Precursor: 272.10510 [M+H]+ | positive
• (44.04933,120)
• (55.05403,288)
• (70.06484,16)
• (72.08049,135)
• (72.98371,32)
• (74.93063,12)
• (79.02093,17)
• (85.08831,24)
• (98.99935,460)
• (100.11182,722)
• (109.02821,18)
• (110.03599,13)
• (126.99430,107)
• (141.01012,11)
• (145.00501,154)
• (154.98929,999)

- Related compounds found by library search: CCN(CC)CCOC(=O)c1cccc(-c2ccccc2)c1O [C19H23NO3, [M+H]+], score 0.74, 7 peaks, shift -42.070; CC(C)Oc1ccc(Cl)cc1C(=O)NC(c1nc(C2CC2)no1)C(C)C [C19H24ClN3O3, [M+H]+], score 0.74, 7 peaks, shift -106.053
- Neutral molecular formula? C13H18ClNO3
- What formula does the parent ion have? C13H19ClNO3+
- Product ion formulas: 154.98929 C7H4ClO2+; 126.99430 C6H4ClO+; 100.11182 C6H14N+; 98.99935 C5H4Cl+; 72.08049 C4H10N+; 55.05403 C4H7+; 44.04933 C2H6N+
- Give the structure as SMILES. CCN(CC(C)(C)O)C(=O)c1cc(Cl)ccc1O
- Instrument: Orbitrap ID-X
- CE: 60% (normalized)
